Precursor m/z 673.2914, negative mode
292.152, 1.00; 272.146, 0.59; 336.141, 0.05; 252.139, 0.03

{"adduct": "[2M-H]-", "formula": "C18H21F2NO3", "precursor_ion": "C36H41F4N2O6-", "name": "1-(4,4-difluorocyclohexanecarbonyl)-3-phenylpyrrolidine-3-carboxylic acid", "smiles": "O=C(C1CCC(F)(F)CC1)N1CCC(C(=O)O)(c2ccccc2)C1", "instrument": "Bruker timsTOF Pro 2", "collision_energy": "40 eV", "ccs": "247.6"}
